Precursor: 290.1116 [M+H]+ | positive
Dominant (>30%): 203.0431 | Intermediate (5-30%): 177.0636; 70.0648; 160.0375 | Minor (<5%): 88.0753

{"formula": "C12H14F3N3O2", "fragments": "203.0431 C8H6F3N2O+; 177.0636 C7H8F3N2+; 70.0648 C4H8N+", "smiles": "O=C(NCc1cccc(C(F)(F)F)n1)NC1CC1CO", "instrument": "Bruker timsTOF Pro 2", "collision_energy": "20 eV", "ccs": "158.2"}
